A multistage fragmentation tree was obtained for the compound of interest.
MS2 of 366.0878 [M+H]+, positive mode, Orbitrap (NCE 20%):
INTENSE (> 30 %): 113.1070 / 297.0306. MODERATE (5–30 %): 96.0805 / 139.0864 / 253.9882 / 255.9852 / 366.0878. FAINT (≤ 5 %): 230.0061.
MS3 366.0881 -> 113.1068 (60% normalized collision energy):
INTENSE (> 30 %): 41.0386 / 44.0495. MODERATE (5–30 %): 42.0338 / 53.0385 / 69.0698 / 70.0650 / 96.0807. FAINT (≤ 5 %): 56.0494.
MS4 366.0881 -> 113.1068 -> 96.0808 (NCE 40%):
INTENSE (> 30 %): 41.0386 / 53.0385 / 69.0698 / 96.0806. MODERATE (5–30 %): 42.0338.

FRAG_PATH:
C16H18Cl2N5O+ -(C10H5Cl2N3O)-> C6H13N2+ -(H3N)-> C6H10N+
FORMULA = C16H17Cl2N5O
SMILES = O=C(NCCN1CC=CC1)Nc1ccn(-c2ccc(Cl)cc2Cl)n1
